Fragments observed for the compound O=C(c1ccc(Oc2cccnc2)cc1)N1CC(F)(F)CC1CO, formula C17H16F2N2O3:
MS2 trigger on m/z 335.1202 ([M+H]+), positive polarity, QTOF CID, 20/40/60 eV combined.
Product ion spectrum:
| m/z | rel. int. | ion |
|---|---|---|
| 198.056 | 100 |  |
| 335.121 | 86 | C17H17F2N2O3+ |
| 171.068 | 34 | C11H9NO+ |
| 142.065 | 10 | C10H8N+ |
| 115.055 | 9 |  |
| 141.058 | 8 | C10H7N+ |
| 170.060 | 8 | C11H8NO+ |
| 79.042 | 4 |  |
| 216.066 | 3 | C12H10NO3+ |
